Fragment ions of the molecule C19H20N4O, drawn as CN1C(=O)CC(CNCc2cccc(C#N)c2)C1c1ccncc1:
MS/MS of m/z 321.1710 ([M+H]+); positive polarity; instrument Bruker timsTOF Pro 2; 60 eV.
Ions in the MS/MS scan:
80.0499	448
89.0390	245
103.0548	242
105.0451	576
106.0656	160
116.0499	642
117.0575	249
118.0655	135
120.0812	142
130.0654	999
132.0810	124
145.0761	154
